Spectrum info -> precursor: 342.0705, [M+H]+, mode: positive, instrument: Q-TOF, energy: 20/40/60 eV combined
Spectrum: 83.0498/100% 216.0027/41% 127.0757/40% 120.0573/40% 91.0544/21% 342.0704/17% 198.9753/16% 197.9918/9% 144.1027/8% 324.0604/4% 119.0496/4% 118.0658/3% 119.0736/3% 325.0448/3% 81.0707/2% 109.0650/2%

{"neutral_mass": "341.0627", "precursor_ion": "C15H21BrNO3+", "fragments": "216.0027 C8H11BrNO+; 127.0757 C7H11O2+; 120.0573 C8H8O+; 91.0544 C7H7+; 83.0498 C5H7O+", "diagnostic_ions": "91.0544 = benzyl/tropylium", "formula": "C15H20BrNO3", "rdbe": "6", "groups": "amide; alcohol; benzene ring; aryl bromide", "smiles": "O=C(CC1CCOCC1)NC(CO)c1cccc(Br)c1"}
